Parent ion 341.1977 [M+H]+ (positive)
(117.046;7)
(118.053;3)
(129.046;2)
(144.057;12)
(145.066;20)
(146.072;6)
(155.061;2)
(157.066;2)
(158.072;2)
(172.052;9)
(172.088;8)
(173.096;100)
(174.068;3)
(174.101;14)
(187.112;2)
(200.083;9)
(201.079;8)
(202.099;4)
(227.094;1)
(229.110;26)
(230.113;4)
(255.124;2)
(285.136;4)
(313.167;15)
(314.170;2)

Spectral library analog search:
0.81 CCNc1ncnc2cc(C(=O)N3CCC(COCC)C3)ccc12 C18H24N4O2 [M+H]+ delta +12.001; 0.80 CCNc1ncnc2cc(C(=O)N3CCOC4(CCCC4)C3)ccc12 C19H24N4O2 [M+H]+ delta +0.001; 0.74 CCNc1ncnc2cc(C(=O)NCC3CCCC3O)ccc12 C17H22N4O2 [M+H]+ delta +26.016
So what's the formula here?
C19H24N4O2
What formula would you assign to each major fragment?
313.167 C17H21N4O2+, 229.110 C12H13N4O+, 144.057 C8H6N3+
Which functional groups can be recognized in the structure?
amide; benzene ring; pyrimidine
Q: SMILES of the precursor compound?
CCNc1ncnc2cc(C(=O)N3CCOCC4(CCC4)C3)ccc12
Instrument:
Bruker timsTOF Pro 2
Collision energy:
60 eV
CCS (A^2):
189.3
